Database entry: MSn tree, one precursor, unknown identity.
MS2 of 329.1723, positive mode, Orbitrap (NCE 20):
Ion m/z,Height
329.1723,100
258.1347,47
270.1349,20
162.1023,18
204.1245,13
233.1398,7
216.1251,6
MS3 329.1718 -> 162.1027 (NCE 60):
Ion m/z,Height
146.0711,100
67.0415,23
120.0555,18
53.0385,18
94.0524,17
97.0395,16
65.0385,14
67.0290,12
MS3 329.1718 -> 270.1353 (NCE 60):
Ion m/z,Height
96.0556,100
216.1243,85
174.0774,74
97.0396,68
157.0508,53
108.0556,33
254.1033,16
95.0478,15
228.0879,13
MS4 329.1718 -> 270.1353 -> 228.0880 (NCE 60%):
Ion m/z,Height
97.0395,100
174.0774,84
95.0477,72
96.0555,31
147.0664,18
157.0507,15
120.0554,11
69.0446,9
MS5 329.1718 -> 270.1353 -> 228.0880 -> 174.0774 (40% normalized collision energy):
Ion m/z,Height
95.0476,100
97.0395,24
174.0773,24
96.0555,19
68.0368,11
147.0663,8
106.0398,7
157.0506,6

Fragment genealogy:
C16H21N6O2+ -(C7H9N3O2)-> C9H12N3+
C16H21N6O2+ -(C2H5NO)-> C14H16N5O+ -(C3H6)-> C11H10N5O+ -(C3H2O)-> C8H8N5+
Give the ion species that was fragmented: [M+H]+. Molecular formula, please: C16H20N6O2. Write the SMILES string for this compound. CC(=O)N1CC(C(=O)Nc2cc(C(C)C)nn2-c2ncccn2)C1.
